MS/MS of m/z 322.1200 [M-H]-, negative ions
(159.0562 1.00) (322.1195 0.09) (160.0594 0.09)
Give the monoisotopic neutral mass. 323.1270. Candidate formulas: C18H17N3O3 (+0.9 ppm), C15H24ClF2NS (-4.1 ppm), C18H20ClF2N (+6.3 ppm), C15H21N3O3S (-9.6 ppm), C15H27Cl2NS (+9.7 ppm); 44 CHNOPSFCl formulas within 10 ppm. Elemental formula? C18H17N3O3. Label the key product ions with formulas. 159.0562 C9H7N2O-. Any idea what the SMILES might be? CCOc1ccc(NC(=O)Cc2n[nH]c(=O)c3ccccc23)cc1. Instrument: Bruker timsTOF Pro 2. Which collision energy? 20 eV. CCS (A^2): 185.0.
